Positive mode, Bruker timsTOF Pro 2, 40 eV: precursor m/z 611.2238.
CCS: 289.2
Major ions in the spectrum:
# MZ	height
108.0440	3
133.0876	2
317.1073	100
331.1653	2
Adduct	[2M+Na]+
Formula	C15H16F2N2O2
Precursor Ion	C30H32F4N4NaO4+
Groups	amide; benzene ring; aryl fluoride
Smiles	CC1(C(N)=O)CN(C(=O)C2CC2c2ccc(F)cc2F)C1
